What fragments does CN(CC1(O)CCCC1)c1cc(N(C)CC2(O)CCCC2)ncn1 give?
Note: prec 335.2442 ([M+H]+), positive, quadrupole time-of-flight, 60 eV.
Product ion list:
	77.039 / 12%
	79.055 / 46% [C6H7+]
	81.070 / 55% [C6H9+]
	95.061 / 100%
	123.080 / 17%
	137.083 / 34% [C6H9N4+]
	139.099 / 70% [C6H11N4+]
	151.099 / 51% [C7H11N4+]
	189.114 / 12% [C10H13N4+]
	217.146 / 26% [C12H17N4+]
	219.161 / 12% [C12H19N4+]
	237.172 / 22% [C12H21N4O+]
